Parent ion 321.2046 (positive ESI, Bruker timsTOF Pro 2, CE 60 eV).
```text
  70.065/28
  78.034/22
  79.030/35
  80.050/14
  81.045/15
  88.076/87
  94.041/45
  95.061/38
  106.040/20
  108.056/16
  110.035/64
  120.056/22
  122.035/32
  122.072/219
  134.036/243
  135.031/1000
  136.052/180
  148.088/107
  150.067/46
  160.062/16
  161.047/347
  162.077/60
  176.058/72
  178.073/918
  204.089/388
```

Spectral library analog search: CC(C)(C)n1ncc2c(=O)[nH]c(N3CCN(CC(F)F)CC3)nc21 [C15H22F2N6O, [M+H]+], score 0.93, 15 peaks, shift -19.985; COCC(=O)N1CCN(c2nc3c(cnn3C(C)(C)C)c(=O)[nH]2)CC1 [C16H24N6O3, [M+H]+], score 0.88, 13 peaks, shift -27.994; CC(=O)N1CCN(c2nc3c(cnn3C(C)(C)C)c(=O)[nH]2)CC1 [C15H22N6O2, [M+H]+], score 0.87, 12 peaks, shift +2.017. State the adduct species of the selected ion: [M+H]+. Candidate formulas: C15H24N6O2 (+3.9 ppm), C10H24F4N6O (+8.0 ppm), C12H25F5N4 (-8.2 ppm); 18 CHNOPSFCl formulas within 10 ppm. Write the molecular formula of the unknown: C15H24N6O2. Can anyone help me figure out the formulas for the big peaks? 204.089 C9H10N5O+, 178.073 C7H8N5O+, 176.058 C7H6N5O+, 162.077 C7H8N5+, 161.047 C7H5N4O+, 135.031 C5H3N4O+, 95.061 C5H7N2+, 88.076 C4H10NO+. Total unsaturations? 7. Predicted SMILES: CC(C)(C)n1ncc2c(=O)[nH]c(N3CCN(CCO)CC3)nc21.
